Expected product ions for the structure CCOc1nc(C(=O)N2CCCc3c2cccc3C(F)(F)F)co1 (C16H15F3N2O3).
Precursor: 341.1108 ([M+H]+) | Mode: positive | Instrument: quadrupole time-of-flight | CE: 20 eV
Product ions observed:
112.004  19 C4H2NO3+
140.035  16 C6H6NO3+
202.085  29 C10H11F3N+
269.091  6 C13H12F3N2O+
293.074  4 C14H11F2N2O3+
313.080  100 C14H12F3N2O3+
341.111  35 C16H16F3N2O3+
